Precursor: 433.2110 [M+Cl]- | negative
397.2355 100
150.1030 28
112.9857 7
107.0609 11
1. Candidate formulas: C19H40FO3PS (-1.0 ppm), C17H35FN2O7 (-3.1 ppm), C21H30N6O2 (-3.6 ppm), C23H33F3O2 (-4.2 ppm); 29 CHNOPSFCl formulas within 5 ppm
2. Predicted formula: C21H30N6O2
3. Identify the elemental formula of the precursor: C21H30ClN6O2-
4. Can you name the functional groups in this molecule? amide, piperazine, pyrazole, pyrimidine
5. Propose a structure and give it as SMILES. Cc1cc(N2CCN(C(=O)c3n[nH]c4c3CC(C)OC4C)CC2)nc(C(C)C)n1
6. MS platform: Orbitrap ID-X
7. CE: stepped or merged NCE 15/20/60
